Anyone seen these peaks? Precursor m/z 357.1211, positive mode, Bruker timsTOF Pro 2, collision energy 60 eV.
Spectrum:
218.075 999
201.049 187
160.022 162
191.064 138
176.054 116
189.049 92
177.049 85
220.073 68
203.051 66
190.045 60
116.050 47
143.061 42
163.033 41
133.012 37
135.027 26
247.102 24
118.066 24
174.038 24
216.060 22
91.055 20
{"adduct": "[M+H]+", "formula": "C18H20N4S2", "smiles": "Nc1nc(CN2CCc3sccc3C2)nc2sc3c(c12)CCCC3"}
